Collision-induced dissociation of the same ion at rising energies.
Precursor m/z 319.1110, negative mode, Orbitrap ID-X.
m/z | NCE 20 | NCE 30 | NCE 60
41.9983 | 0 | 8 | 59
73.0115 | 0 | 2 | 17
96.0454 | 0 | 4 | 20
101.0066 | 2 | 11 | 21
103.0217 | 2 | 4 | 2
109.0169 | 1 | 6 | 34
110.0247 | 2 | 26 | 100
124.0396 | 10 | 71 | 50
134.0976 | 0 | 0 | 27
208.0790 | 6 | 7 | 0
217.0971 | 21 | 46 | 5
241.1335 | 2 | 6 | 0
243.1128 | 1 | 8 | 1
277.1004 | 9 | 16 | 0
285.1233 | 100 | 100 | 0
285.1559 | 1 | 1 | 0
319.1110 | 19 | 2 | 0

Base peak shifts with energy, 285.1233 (C16H17N2O3-) first, then 110.0247 (C5H4NO2-) at the top of the ramp.
ADDUCT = [M-H]-
FRAGMENTS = 285.1233 C16H17N2O3-; 277.1004 C14H17N2O2S-; 217.0971 C12H13N2O2-; 134.0976 C9H12N-; 124.0396 C6H6NO2-; 110.0247 C5H4NO2-; 109.0169 C5H3NO2-; 101.0066 C4H5OS-
FORMULA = C16H20N2O3S
SMILES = Cc1cc(C)c(NC(=O)CN2C(=O)CSC(C)C2=O)c(C)c1
